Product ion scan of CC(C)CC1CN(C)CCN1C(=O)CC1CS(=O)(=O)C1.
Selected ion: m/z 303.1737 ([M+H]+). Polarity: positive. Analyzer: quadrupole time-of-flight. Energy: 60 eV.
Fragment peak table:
Less abundant (5 to 30%): 82.0665 [C5H8N+] / 83.0867 [C6H11+] / 97.0769 [C5H9N2+] / 96.0817 [C6H10N+] / 126.1286 [C8H16N+] / 86.0610 [C4H8NO+] / 126.0921 [C7H12NO+] / 112.1131 [C7H14N+] / 154.1236 [C9H16NO+] / 119.0167 [C4H7O2S+] / 111.0927 [C6H11N2+] / 112.0762 [C6H10NO+] / 157.1709 [C9H21N2+] / 111.1046 [C7H13N+] / 155.1547 [C9H19N2+] / 110.0611 [C6H8NO+]
Abundant (over 30%): 124.0767 [C7H10NO+] / 98.0850 [C5H10N2+] / 114.1287 [C7H16N+] / 99.0927 [C5H11N2+]
Ion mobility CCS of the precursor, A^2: 170.2
